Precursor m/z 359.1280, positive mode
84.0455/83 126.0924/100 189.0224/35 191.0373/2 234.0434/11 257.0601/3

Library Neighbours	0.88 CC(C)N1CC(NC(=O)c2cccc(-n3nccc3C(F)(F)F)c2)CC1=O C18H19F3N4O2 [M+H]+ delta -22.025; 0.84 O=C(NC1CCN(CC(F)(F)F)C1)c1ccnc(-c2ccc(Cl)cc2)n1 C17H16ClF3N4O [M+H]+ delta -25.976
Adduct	[M+H]+
Formula	C18H19ClN4O2
Fragments	189.0224 C10H6ClN2+; 126.0924 C7H12NO+; 84.0455 C4H6NO+
Smiles	CC(C)N1CC(NC(=O)c2ccnc(-c3ccc(Cl)cc3)n2)CC1=O
Name	2-(4-chlorophenyl)-N-[5-oxo-1-(propan-2-yl)pyrrolidin-3-yl]pyrimidine-4-carboxamide
Instrument	Bruker timsTOF Pro 2
Collision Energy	40 eV
Ccs	194.2
